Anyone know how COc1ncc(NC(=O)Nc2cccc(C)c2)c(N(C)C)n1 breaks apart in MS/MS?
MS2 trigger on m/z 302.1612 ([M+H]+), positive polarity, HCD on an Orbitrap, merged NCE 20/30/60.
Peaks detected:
85.0760 7
94.0400 6 C4H4N3+
108.0807 4 C7H10N+
125.0584 3 C5H7N3O+
137.0823 3 C6H9N4+
150.0299 10 C6H4N3O2+
151.0377 10 C6H5N3O2+
154.0850 7 C6H10N4O+
167.0929 9 C7H11N4O+
169.1085 4 C7H13N4O+
180.0643 18 C7H8N4O2+
195.0878 100 C8H11N4O2+
302.1614 67 C15H20N5O2+
